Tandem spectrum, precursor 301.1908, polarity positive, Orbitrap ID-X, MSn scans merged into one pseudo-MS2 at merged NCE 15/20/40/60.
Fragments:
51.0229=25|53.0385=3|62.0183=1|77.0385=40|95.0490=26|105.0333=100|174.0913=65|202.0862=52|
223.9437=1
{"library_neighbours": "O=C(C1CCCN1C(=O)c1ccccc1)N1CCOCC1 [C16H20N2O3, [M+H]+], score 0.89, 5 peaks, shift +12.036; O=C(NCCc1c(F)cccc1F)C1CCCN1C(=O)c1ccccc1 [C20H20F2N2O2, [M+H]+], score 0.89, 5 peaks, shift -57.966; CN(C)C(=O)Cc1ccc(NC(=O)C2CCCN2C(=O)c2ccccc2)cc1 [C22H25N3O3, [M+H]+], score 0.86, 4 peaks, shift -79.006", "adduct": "[M+H]+", "neutral_mass": "300.1838", "formula": "C18H24N2O2", "fragments": "202.0862 C12H12NO2+; 174.0913 C11H12NO+; 105.0333 C7H5O+; 95.0490 C6H7O+; 77.0385 C6H5+", "diagnostic_ions": "105.0333 = benzoyl, 77.0385 = phenyl", "smiles": "CC1CCN(C(=O)C2CCCN2C(=O)c2ccccc2)CC1"}
